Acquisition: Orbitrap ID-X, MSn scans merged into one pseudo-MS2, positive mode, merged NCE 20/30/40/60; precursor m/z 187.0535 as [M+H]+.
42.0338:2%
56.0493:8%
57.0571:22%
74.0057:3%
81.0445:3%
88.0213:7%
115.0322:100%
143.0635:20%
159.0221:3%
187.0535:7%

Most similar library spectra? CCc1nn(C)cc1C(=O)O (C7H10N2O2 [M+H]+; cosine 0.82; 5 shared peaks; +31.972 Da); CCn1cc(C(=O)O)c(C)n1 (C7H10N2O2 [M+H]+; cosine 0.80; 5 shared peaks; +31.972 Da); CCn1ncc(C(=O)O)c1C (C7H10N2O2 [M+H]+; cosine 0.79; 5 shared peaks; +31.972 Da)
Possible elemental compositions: C7H10N2O2S (-0.4 ppm), C6H12ClFO3 (+1.7 ppm), C5H12FO4P (+2.7 ppm), C7H7F5 (-3.1 ppm), C15H6 (-3.9 ppm); 6 CHNOPSFCl formulas within 5 ppm
Composition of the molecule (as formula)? C7H10N2O2S
Which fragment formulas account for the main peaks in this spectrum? 143.0635 C6H11N2S+, 115.0322 C4H7N2S+
Structure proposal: CCOC(=O)n1ccn(C)c1=S
So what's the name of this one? Carbimazole
